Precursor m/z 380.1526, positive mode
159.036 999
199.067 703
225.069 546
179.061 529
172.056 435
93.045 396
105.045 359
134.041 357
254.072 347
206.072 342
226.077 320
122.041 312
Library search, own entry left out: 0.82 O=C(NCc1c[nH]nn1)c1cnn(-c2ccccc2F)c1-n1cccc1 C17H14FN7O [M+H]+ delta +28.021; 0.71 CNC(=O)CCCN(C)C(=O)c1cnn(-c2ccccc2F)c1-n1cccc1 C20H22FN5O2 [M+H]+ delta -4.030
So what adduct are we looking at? [M+H]+
Candidate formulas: C20H18FN5O2 (+2.3 ppm), C12H28ClFN3O5P (+3.7 ppm), C14H26ClF4N3S (-5.0 ppm), C18H17F4N5 (+8.7 ppm); 94 CHNOPSFCl formulas within 10 ppm
Neutral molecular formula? C20H18FN5O2
If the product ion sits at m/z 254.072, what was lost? C6H10N2O
Double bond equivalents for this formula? 14
Annotated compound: 1-(2-fluorophenyl)-N-methyl-N-[(5-methyl-1,2-oxazol-3-yl)methyl]-5-(1H-pyrrol-1-yl)-1H-pyrazole-4-carboxamide
Identify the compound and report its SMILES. Cc1cc(CN(C)C(=O)c2cnn(-c3ccccc3F)c2-n2cccc2)no1
Instrument: Bruker timsTOF Pro 2
Collision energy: 60 eV
Collision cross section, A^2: 187.3
